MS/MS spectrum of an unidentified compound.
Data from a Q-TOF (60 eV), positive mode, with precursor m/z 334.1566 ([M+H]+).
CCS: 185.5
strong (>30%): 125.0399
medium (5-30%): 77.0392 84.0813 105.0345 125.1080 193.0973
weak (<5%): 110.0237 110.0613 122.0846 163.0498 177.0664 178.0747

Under [M+H]+, neutral M equals 334.1566 - 1.0073 = 333.1493 Da.
Got 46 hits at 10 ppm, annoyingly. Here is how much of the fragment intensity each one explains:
C10H20FN9OS -0.7 ppm, 100%
C17H20FN3O3 +1.4 ppm, 100%
C20H19N3O2 +4.8 ppm, 100%
C17H23N3O2S -5.3 ppm, 100%
C10H17F2N9O2 +6.0 ppm, 100%
Same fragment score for C17H20FN3O3 and C20H19N3O2; reported formula C17H20FN3O3 (error +1.4 ppm, RDBE 9).
Identify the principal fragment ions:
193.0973 C10H13N2O2+, loss of C7H8FNO
125.1080 C7H13N2+, loss of C10H8FNO3
125.0399 C7H6FO+, loss of C10H15N3O2
Observed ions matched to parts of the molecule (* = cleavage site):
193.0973 *C(=O)c1c(C)nc(C(C)(C)C)[nH]c1=O
125.0399 *Cc1ccc(O)c(F)c1
It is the C17H20FN3O3 compound drawn as Cc1nc(C(C)(C)C)[nH]c(=O)c1C(=O)NCc1ccc(O)c(F)c1.
